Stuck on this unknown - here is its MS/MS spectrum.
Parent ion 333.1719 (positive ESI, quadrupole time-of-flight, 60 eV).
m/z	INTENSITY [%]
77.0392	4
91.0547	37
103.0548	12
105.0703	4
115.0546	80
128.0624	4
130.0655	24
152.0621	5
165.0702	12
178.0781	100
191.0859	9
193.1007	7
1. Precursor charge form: [M+H]+
2. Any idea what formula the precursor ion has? C20H21N4O+
3. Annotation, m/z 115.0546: C9H7+
4. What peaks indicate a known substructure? 91.0547 = benzyl/tropylium, 77.0392 = phenyl
5. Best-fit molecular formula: C20H20N4O
6. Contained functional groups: amide; benzene ring
7. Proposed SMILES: O=C(CCn1ccnn1)N1CCc2ccccc2C1c1ccccc1
